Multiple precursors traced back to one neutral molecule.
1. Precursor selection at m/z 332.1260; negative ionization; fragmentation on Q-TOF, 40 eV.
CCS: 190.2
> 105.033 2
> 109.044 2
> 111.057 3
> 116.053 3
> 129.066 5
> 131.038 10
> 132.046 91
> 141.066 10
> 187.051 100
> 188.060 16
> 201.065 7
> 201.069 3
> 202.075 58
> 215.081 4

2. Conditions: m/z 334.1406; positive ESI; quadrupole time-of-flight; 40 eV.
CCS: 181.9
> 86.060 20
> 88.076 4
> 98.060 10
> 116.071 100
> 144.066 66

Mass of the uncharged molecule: 333.1333 from 332.1260 as [M-H]-, 333.1333 from 334.1406 as [M+H]+.
formula: C16H19N3O5
fragments: from the [M+H]+ precursor, 144.066 C6H10NO3+; 116.071 C5H10NO2+; 98.060 C5H8NO+; 88.076 C4H10NO+; 86.060 C4H8NO+
smiles: o1nc(-c2ccc(C)c(OC)c2)nc1CN1CCOCC1C(=O)O
name: 4-{[3-(3-methoxy-4-methylphenyl)-1,2,4-oxadiazol-5-yl]methyl}morpholine-3-carboxylic acid
